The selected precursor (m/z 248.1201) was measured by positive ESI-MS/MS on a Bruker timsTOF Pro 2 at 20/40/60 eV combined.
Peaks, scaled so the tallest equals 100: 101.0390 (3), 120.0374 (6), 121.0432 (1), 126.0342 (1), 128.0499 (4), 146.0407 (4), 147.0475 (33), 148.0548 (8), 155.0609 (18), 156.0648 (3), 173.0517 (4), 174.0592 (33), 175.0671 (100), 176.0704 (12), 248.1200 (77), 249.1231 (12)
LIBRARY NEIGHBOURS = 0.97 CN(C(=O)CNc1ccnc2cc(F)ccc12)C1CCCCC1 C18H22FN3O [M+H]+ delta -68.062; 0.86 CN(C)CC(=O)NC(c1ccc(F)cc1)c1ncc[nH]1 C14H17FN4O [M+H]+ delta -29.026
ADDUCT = [M+H]+
FORMULA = C13H14FN3O
GROUPS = amide, benzene ring, pyridine, aryl fluoride
SMILES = CN(C)C(=O)CNc1ccnc2cc(F)ccc12
NAME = 2-[(7-fluoroquinolin-4-yl)amino]-N,N-dimethylacetamide
